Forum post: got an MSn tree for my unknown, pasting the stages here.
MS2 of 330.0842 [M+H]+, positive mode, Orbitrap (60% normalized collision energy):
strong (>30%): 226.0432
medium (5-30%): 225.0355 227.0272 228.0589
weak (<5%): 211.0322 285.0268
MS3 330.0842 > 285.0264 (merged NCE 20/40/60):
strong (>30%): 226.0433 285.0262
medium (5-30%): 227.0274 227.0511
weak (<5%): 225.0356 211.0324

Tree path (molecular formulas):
C15H16N5S2+ -(C2H7N)-> C13H9N4S2+
- Chemical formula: C15H15N5S2
- Which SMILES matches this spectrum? CCNC(=S)NNc1ncnc2scc(-c3ccccc3)c12
